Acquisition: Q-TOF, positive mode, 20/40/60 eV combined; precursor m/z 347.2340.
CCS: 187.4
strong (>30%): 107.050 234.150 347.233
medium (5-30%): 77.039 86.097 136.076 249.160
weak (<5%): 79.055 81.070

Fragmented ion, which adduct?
[M+H]+
Formula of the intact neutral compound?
C20H30N2O3
Propose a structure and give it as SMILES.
CCN(C(=O)CN(Cc1cccc(O)c1)C1CCC(O)CC1)C1CC1
